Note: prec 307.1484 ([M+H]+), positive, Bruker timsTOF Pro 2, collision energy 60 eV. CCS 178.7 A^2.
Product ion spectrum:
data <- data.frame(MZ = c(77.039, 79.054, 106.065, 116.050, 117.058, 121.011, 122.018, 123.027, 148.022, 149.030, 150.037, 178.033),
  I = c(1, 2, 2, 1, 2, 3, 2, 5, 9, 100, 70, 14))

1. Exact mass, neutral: 306.1402
2. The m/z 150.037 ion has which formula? C8H8NS+
3. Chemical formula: C16H22N2O2S
4. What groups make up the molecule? methoxy; tertiary amine; benzene ring; piperidine; thiazole
5. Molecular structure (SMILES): COC1(C)CCN(Cc2ccc3c(c2)sc(=O)n3C)CC1
